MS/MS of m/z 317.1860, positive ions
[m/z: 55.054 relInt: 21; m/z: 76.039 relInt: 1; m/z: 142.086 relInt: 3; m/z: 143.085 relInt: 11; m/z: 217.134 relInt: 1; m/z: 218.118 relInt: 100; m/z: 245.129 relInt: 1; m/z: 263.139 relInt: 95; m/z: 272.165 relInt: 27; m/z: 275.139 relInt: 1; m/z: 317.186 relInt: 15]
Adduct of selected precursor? [M+H]+. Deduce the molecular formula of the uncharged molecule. C18H24N2O3. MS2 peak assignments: 272.165 C17H22NO2+; 263.139 C14H19N2O3+; 218.118 C13H16NO2+. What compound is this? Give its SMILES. NC(=O)C1(c2ccccc2)CCN(C(=O)COCC2CC2)CC1. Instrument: Orbitrap ID-X. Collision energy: NCE 20%.
